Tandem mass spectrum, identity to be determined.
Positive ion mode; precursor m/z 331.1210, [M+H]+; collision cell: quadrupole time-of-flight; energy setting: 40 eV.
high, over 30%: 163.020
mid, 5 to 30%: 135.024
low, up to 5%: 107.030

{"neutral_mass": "330.1128", "precursor_ion": "C16H16FN4O3+", "fragments": "163.020 C9H4FO2+; 135.024 C8H4FO+", "formula": "C16H15FN4O3", "rdbe": "11", "groups": "amide; benzene ring; morpholine; furan; aryl fluoride", "smiles": "Cn1ncnc1C1COCCN1C(=O)c1ccc(F)c2occc12", "name": "4-(7-fluoro-1-benzofuran-4-carbonyl)-3-(1-methyl-1H-1,2,4-triazol-5-yl)morpholine"}
